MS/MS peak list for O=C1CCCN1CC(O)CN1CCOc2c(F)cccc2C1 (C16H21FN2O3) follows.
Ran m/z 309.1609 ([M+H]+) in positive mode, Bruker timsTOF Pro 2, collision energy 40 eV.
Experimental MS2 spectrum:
(70.0653 14) C4H8N+; (82.0658 8) C5H8N+; (86.0611 4) C4H8NO+; (96.0818 3) C6H10N+; (98.0605 99) C5H8NO+; (99.0569 2) C4H7N2O+; (109.0453 14) C7H6F+; (113.1070 3) C6H13N2+; (124.0761 8) C7H10NO+; (124.0791 2); (124.0879 2); (125.0402 3) C7H6FO+; (139.0533 2); (142.0871 100) C7H12NO2+; (206.0987 24) C12H13FNO+; (206.1038 3)
